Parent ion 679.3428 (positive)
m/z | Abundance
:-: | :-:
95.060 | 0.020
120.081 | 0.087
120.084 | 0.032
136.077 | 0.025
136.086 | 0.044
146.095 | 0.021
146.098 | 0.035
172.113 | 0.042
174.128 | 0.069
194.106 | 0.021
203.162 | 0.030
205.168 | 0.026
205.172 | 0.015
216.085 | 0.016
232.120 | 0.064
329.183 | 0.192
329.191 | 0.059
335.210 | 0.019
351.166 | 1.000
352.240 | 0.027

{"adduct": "[2M+Na]+", "neutral_mass": "328.1760", "formula": "C15H20N8O", "smiles": "Cc1cc(N2CCOC(Cn3nc(C)nc3C)C2)n2ncnc2n1", "name": "2-[(3,5-dimethyl-1H-1,2,4-triazol-1-yl)methyl]-4-{5-methyl-[1,2,4]triazolo[1,5-a]pyrimidin-7-yl}morpholine", "instrument": "Bruker timsTOF Pro 2", "collision_energy": "60 eV", "ccs": "274.5"}
